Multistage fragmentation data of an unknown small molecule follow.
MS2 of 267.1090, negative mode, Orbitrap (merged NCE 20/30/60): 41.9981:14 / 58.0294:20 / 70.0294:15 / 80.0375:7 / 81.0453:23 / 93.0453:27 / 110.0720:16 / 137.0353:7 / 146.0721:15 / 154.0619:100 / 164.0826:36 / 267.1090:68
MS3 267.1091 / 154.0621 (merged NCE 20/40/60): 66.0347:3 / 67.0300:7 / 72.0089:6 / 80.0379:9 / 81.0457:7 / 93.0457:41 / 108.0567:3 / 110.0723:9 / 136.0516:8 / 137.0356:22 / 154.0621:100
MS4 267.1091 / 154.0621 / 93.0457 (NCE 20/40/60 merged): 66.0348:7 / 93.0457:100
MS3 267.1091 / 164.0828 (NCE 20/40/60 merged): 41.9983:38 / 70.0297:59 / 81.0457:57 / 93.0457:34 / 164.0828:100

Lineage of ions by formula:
C11H15N4O4-, minus C5H7NO2 gives C6H8N3O2-, minus CH3NO2 gives C5H5N2-
C11H15N4O4-, minus C3H5NO3 gives C8H10N3O-
adduct	[M-H]-
formula	C11H16N4O4
class	Peptidomimetics / Hybrid peptides
smiles	CC(=O)NCCC(=O)NC(Cc1cnc[nH]1)C(=O)O
name	Acetylcarnosine
